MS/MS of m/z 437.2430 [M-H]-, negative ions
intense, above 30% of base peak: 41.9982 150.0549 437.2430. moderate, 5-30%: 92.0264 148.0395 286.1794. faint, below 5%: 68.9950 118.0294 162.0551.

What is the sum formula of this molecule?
C26H34N2O4
Fragmentation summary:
286.1794 C18H24NO2-, 150.0549 C8H8NO2-, 41.9982 CNO-
Which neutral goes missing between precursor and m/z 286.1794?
C8H9NO2
Molecular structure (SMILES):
COc1ccc(C(=O)NCC2(C)CC(NC(=O)c3ccc(OC)cc3)CC(C)(C)C2)cc1
Instrument:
Orbitrap ID-X, MSn scans merged into one pseudo-MS2
Which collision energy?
stepped or merged NCE 20/40/45/60
